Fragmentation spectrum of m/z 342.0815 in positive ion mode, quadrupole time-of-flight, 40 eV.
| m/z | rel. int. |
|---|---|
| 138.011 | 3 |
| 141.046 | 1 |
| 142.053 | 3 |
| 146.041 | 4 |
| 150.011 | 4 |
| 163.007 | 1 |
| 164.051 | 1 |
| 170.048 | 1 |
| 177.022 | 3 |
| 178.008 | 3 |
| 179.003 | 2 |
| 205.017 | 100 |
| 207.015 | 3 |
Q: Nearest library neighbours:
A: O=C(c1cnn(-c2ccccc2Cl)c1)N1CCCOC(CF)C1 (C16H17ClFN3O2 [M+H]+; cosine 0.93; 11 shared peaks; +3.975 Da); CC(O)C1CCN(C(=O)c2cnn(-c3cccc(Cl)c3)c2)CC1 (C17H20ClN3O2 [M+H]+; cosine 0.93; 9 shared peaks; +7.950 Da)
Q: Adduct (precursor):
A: [M+H]+
Q: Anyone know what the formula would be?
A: C18H13ClFN3O
Q: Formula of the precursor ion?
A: C18H14ClFN3O+
Q: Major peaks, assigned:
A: 205.017 C10H6ClN2O+, 177.022 C9H6ClN2+, 146.041 C9H5FN+
Q: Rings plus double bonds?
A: 13
Q: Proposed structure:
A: c12cc(F)ccc1CCN2C(=O)c1cnn(-c2ccccc2Cl)c1
